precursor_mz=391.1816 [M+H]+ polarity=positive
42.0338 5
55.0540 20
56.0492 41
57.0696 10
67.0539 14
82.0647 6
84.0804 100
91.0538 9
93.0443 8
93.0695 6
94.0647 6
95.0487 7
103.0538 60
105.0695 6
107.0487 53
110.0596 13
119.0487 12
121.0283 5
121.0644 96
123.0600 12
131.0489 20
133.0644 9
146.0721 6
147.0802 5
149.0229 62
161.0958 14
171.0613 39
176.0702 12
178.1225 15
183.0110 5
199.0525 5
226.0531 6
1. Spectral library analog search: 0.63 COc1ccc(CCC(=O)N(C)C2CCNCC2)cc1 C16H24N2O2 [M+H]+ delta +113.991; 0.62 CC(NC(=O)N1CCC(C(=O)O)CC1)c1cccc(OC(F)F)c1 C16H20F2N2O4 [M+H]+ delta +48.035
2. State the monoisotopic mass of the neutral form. 390.1755
3. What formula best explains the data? C21H24F2N2O3
4. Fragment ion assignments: 171.0613 C9H9F2O+; 131.0489 C9H7O+; 121.0644 C8H9O+; 107.0487 C7H7O+; 103.0538 C8H7+; 84.0804 C5H10N+; 56.0492 C3H6N+; 55.0540 C4H7+
5. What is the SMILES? CC(NC(=O)N1CCC(c2ccc(O)cc2)CC1)c1cccc(OC(F)F)c1
6. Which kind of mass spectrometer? Orbitrap ID-X
7. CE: NCE 60
